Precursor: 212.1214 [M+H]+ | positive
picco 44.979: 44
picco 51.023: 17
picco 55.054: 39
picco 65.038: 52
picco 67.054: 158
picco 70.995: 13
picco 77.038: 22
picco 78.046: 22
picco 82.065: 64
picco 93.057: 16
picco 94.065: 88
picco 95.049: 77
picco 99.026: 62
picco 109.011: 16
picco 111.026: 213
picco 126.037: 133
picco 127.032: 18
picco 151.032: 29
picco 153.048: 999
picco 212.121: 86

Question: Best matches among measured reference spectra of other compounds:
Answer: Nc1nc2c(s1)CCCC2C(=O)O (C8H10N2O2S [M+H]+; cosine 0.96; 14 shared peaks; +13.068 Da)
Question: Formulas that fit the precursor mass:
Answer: C10H17N3S (-0.9 ppm), C9H19ClFNO (+1.0 ppm), C8H19FNO2P (+1.8 ppm), C7H15F2N3O2 (+4.2 ppm)
Question: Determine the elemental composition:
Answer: C10H17N3S
Question: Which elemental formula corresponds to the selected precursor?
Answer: C10H18N3S+
Question: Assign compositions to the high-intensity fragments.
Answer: 153.048 C7H9N2S+; 126.037 C6H8NS+; 82.065 C5H8N+; 67.054 C5H7+; 65.038 C5H5+
Question: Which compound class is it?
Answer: Amines
Question: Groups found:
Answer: secondary amine, thiazole
Question: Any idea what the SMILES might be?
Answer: CCCNC1CCc2nc(N)sc2C1
Question: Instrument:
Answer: Orbitrap ID-X, MSn scans merged into one pseudo-MS2
Question: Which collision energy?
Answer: stepped or merged NCE 20/30/40/60
